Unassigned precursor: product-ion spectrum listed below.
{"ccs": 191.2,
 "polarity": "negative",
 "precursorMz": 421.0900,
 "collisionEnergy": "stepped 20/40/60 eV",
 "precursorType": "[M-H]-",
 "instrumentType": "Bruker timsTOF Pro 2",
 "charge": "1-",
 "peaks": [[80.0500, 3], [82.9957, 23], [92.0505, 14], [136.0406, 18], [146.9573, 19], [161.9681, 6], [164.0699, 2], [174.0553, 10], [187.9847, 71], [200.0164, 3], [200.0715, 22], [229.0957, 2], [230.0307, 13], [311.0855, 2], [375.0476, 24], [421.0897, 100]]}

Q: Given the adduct [M-H]-, what is the neutral mass? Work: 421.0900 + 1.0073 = 422.0973 Da.
260 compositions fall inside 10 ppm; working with C19H22N2O5S2 (+0.6 ppm; RDBE 10).
Formulas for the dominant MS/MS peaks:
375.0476 C17H15N2O4S2-, loss of ethanol (C2H6O)
230.0307 C9H12NO2S2-, loss of C10H9NO3
200.0715 C12H10NO2-, loss of C7H11NO3S2
187.9847 C6H6NO2S2-, loss of C13H15NO3
174.0553 C10H8NO2-, loss of C9H13NO3S2
146.9573 C4H3O2S2-, loss of C15H18N2O3
136.0406 C7H6NO2-, loss of C12H15NO3S2
92.0505 C6H6N-, loss of C13H15NO5S2
82.9957 C4H3S-, loss of C15H18N2O5S
ID: CCOC(=O)c1ccccc1NC(=O)C1CCCN(S(=O)(=O)c2cccs2)C1  FORMULA: C19H22N2O5S2
